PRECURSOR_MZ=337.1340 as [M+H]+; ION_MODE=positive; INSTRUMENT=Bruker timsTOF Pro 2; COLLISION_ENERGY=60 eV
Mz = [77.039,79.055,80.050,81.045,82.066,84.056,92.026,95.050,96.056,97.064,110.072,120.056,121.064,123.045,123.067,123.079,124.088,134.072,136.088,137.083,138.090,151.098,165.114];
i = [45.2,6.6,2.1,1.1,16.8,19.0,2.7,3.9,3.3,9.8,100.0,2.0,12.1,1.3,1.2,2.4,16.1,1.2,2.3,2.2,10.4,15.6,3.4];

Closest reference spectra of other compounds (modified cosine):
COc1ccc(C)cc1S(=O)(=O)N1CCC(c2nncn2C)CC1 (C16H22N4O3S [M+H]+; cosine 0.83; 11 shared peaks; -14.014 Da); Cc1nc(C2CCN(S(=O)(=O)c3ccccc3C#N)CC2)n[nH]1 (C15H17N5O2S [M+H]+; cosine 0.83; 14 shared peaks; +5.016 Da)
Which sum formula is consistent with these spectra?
C15H20N4O3S
Characteristic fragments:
77.039 = phenyl
In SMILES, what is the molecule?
COc1ccccc1S(=O)(=O)N1CCC(c2n[nH]c(C)n2)CC1
